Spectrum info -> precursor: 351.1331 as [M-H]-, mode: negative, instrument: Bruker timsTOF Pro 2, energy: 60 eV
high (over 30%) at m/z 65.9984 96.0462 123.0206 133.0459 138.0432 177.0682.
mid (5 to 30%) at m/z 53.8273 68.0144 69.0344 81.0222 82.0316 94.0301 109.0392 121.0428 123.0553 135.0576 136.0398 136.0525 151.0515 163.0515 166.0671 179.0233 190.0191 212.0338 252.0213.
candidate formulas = C20H23ClF2O (-0.5 ppm), C18H19F3N2O2 (+1.5 ppm), C15H23F3N2O2S (-8.1 ppm); 77 CHNOPSFCl formulas within 10 ppm
formula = C18H19F3N2O2
smiles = Cc1noc(C)c1C(=O)NC1CCCC1c1ccccc1C(F)(F)F
